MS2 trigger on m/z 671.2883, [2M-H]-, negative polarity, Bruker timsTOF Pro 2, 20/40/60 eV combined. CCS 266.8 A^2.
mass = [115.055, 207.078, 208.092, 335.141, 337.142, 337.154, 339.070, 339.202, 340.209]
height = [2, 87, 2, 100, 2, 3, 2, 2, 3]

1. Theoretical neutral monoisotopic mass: 336.1474
2. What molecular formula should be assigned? C20H20N2O3
3. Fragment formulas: 335.141 C20H19N2O3-; 207.078 C10H11N2O3-
4. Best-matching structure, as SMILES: O=C(NC1C2Cc3ccccc3C21)c1ccnc(OC2CCOC2)c1
